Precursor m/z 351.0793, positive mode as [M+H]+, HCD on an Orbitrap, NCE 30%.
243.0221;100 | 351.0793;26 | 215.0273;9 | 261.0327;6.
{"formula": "C19H14N2O3S", "smiles": "Cc1cccc(OC(=O)c2sc3nc(-c4ccco4)ccc3c2N)c1"}
